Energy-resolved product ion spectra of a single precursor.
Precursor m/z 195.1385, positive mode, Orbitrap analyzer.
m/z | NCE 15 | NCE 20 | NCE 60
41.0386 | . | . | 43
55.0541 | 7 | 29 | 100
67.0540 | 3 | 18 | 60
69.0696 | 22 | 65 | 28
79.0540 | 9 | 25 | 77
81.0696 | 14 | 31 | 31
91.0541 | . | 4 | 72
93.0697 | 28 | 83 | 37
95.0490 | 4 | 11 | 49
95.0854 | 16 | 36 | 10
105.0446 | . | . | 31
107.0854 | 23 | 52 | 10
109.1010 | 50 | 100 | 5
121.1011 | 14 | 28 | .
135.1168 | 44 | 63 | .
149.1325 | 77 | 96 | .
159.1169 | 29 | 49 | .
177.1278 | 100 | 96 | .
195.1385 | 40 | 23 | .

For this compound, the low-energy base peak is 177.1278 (C12H17O+) and the high-energy base peak is 55.0541 (C4H7+).
ADDUCT	[M+H-H2O]+
FRAGMENTS	177.1278 C12H17O+, 159.1169 C12H15+, 149.1325 C11H17+, 135.1168 C10H15+, 121.1011 C9H13+, 109.1010 C8H13+, 107.0854 C8H11+, 95.0854 C7H11+
FORMULA	C12H20O3
SMILES	CC(C)(O)CCCCCC1C=CC(=O)O1
NAME	5-(6-Methyl-6-hydroxyheptyl)furan-2(5H)-one
MAIN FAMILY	Streptomycetaceae
